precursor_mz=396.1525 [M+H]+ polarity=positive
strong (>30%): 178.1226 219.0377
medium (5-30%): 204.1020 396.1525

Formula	C19H20F3N3O3
Fragments	219.0377 C8H6F3N2O2+; 204.1020 C12H14NO2+; 178.1226 C11H16NO+
Smiles	O=C(Nc1cccn(CC(F)(F)F)c1=O)N1CCOC(Cc2ccccc2)C1
Instrument	Orbitrap ID-X
Collision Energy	NCE 15%
